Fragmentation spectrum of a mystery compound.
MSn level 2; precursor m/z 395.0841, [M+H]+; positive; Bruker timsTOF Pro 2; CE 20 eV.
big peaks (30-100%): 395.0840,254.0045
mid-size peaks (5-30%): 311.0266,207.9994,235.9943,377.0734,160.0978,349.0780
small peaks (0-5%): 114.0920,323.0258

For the [M+H]+ case the neutral comes to 395.0841 - 1.0073 = 394.0768 Da.
formula_candidates=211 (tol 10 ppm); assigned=C18H19ClN2O4S; error=+3.6 ppm; rdbe=10
What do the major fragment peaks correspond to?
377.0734 C18H18ClN2O3S+, loss of water (H2O)
311.0266 C13H12ClN2O3S+, loss of C5H8O
235.9943 C11H7ClNOS+, loss of C7H13NO3
207.9994 C10H7ClNS+, loss of C8H13NO4
160.0978 C7H14NO3+, loss of C11H6ClNOS
Q: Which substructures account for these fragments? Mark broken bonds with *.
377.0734 *C(=O)CN(C(=O)Cc1csc(-c2ccccc2Cl)n1)C1CCOCC1
311.0266 *N(CC(=O)O)C(=O)Cc1csc(-c2ccccc2Cl)n1
235.9943 *C(=O)Cc1csc(-c2ccccc2Cl)n1
207.9994 *Cc1csc(-c2ccccc2Cl)n1
Identified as O=C(O)CN(C(=O)Cc1csc(-c2ccccc2Cl)n1)C1CCOCC1 (molecular formula C18H19ClN2O4S).
